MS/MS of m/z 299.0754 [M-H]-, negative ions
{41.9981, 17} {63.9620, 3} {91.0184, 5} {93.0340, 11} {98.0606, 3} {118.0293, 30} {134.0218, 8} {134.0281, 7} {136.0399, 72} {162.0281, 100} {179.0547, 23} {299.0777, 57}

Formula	C12H11F3N4O2
Smiles	[nH]1nc(C(F)(F)F)nc1C(C)NC(=O)c1ccccc1O
Instrument	Orbitrap ID-X
Collision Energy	merged NCE 20/30/60
